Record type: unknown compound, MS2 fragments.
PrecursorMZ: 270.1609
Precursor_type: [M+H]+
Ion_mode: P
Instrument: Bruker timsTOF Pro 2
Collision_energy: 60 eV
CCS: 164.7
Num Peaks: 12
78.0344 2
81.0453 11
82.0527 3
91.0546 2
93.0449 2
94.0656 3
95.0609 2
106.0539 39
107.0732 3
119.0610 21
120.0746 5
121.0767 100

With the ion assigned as [M+H]+, the free molecule has mass 270.1609 - 1.0073 = 269.1536.
Of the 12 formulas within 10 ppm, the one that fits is C16H19N3O (+3.0 ppm, RDBE 9).
Consistent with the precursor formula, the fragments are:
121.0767 C7H9N2+, loss of C9H11NO
119.0610 C7H7N2+, loss of C9H13NO
106.0539 C6H6N2+, loss of C10H14NO
94.0656 C6H8N+, loss of C10H12N2O
82.0527 C4H6N2+, loss of C12H14NO
81.0453 C4H5N2+, loss of C12H15NO
Annotated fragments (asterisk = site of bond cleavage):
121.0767 *C1CCn2ccnc2C1
119.0610 *C1CCn2ccnc2C1
106.0539 *CCn1ccnc1C*
Assigned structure Cc1ccc(N(C)C(=O)C2CCn3ccnc3C2)cc1; molecular formula C16H19N3O.
No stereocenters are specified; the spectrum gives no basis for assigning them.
